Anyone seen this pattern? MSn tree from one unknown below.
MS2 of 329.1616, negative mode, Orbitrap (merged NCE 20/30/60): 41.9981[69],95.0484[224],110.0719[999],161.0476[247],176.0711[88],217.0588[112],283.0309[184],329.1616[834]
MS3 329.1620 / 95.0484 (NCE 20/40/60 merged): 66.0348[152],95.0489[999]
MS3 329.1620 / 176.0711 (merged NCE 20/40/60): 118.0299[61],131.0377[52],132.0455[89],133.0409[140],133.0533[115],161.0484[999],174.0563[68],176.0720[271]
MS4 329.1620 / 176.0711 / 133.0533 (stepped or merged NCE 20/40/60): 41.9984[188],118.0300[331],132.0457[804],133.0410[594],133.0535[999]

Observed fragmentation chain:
C17H21N4O3-, minus C13H16NO3 gives C4H5N3-
C17H21N4O3-, minus C7H11N3O gives C10H10NO2-, minus C2H3O gives C8H7NO-
adduct: [M-H]-
formula: C17H22N4O3
smiles: COc1cc2c(cc1OC)CN(C(=O)Nc1cc(C)nn1C)CC2
